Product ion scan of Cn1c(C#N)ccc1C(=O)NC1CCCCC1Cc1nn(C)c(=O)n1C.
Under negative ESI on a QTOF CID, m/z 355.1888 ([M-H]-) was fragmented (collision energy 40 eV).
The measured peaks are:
89.015/0.17 "C5HN2-"; 90.023/0.20 "C5H2N2-"; 103.030/0.07 "C6H3N2-"; 105.046/1.00 "C6H5N2-"; 249.136/0.05 "C12H17N4O2-"
CCS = 191.0
